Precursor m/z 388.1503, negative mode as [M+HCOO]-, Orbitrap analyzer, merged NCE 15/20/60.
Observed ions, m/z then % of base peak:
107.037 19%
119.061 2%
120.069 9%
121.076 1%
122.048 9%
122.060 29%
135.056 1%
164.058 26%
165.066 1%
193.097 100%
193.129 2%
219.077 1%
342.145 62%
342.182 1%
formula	C18H21N3O4
smiles	c1(C)nc(C)c(C(=O)OCC)cc1NC(=O)Nc1cccc(OC)c1
